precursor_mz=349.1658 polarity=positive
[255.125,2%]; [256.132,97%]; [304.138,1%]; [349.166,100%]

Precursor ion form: [M+H]+. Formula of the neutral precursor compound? C20H20N4O2. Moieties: benzene ring; imidazole. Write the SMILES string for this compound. CCCn1cnc2ccc(-c3noc(C(C)Oc4ccccc4)n3)cc21. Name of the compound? 6-[5-(1-PHENOXYETHYL)-1,2,4-OXADIAZOL-3-YL]-1-PROPYL-1H-1,3-BENZODIAZOLE. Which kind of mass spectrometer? Orbitrap ID-X. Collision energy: NCE 20.
